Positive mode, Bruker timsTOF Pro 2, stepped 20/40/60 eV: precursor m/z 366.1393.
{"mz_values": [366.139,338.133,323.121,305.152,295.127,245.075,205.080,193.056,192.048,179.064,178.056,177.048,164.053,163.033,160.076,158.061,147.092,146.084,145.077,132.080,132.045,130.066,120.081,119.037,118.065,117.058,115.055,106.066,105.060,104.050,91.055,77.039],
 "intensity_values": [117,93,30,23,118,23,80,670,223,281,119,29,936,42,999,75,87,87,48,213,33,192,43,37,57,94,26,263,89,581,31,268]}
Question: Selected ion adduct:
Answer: [M+H]+
Question: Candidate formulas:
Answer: C19H19N5OS (+2.7 ppm), C13H27ClF2NO4P (-3.8 ppm), C12H26Cl2FN3O4 (+9.8 ppm); 88 CHNOPSFCl formulas within 10 ppm
Question: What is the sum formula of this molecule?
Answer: C19H19N5OS
Question: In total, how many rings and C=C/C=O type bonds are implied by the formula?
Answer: 13
Question: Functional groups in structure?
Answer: lactam, thioether, benzene ring
Question: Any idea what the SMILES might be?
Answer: Cc1cc(C)cc(-n2nnnc2SC2CCN(c3ccccc3)C2=O)c1
